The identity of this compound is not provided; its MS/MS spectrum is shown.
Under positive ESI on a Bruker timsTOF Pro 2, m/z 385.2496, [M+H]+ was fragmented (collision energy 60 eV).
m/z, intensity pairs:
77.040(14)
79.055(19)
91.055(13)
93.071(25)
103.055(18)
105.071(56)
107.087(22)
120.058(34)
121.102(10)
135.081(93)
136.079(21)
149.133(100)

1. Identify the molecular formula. C23H32N2O3
2. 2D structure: COc1ccc(C(CC(=O)NCC23CC4CC(CC(C4)C2)C3)NC(C)=O)cc1
